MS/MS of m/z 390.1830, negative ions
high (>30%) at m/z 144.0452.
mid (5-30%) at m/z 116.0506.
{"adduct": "[M-H]-", "formula": "C23H25N3O3", "precursor_ion": "C23H24N3O3-", "fragments": "144.0452 C9H6NO-; 116.0506 C8H6N-", "groups": "amide, tertiary amine, benzene ring, pyridine", "smiles": "O=C(NCC1CN(Cc2ccccc2)CCCO1)c1cc2ccccc2c(=O)[nH]1", "instrument": "Bruker timsTOF Pro 2", "collision_energy": "60 eV", "ccs": "202.3"}
